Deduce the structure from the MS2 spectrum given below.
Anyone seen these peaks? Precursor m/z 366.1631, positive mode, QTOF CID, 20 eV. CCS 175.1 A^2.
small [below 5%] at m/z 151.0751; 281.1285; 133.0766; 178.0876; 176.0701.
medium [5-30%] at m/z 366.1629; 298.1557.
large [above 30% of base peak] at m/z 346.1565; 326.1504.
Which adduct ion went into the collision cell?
[M+H]+
So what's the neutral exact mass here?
365.1551
Which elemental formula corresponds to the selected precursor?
C18H22F2N3O3+
Annotated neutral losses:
FH (hydrogen fluoride) to 346.1565
Deduce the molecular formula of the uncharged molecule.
C18H21F2N3O3
Groups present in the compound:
amide, methoxy, benzene ring, pyrazole
Inferred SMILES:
COc1ccc(CCNC(=O)C2CCCc3[nH]ncc32)cc1OC(F)F
